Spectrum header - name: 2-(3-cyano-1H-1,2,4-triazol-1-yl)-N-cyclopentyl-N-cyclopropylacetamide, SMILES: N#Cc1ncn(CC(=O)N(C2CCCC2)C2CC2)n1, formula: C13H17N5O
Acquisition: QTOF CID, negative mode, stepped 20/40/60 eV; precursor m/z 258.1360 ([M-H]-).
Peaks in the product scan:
mass=258.1363;height=100.0 C13H16N5O-
mass=190.0707;height=9.2
mass=163.0645;height=3.6 C7H7N4O-
mass=133.0161;height=27.9 C5HN4O-
mass=106.0300;height=28.8
mass=93.0217;height=35.6 C3HN4-
Collision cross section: 173.2
